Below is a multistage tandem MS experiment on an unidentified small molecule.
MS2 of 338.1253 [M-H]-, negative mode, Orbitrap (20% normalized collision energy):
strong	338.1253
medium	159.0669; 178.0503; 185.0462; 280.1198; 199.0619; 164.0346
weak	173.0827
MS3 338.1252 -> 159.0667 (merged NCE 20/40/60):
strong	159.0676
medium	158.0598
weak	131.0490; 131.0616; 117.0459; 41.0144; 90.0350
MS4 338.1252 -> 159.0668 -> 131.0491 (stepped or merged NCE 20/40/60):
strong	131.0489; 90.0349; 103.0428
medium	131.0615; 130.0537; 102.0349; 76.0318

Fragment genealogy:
C17H16N5O3- -(C9H9NO3)-> C8H7N4- -(CH2N)-> C7H5N3-
{"formula": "C17H17N5O3", "smiles": "c1c(C)n(CC(=O)Nc2cccc(-c3ncn[nH]3)c2)cc(OC)c1=O"}
